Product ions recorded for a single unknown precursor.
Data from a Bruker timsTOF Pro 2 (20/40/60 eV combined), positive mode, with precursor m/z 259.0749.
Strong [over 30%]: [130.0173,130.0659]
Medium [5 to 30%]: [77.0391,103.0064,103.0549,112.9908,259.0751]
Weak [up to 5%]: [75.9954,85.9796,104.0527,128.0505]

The [M+H]+ assignment implies a neutral mass of 259.0749 - 1.0073 = 258.0676 Da.
Neutral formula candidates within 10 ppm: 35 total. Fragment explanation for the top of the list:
C13H11ClN4 +1.5 ppm, 98%
C9H12FN4O2P -2.2 ppm, 98%
C10H12ClFN4O -2.9 ppm, 97%
C6H13F2N4O3P -6.6 ppm, 89%
Candidate C13H11ClN4 preferred (+1.5 ppm, RDBE 10); candidates such as C9H12FN4O2P achieve the same coverage only with more heteroatom kinds.
Explaining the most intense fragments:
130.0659 C9H8N+, loss of C4H4ClN3
130.0173 C4H5ClN3+, loss of C9H7N
112.9908 C4H2ClN2+, loss of C9H10N2
103.0549 C8H7+, loss of C5H5ClN4
77.0391 C6H5+, loss of C7H7ClN4; phenyl
Annotated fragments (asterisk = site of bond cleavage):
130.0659 *C(C)c1ccc(C#N)cc1
130.0173 *Nc1ncc(Cl)cn1
112.9908 *c1ncc(Cl)cn1
103.0549 *c1ccc(C(*)C)cc1
The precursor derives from 4-{1-[(5-chloropyrimidin-2-yl)amino]ethyl}benzonitrile (C13H11ClN4), SMILES CC(Nc1ncc(Cl)cn1)c1ccc(C#N)cc1.
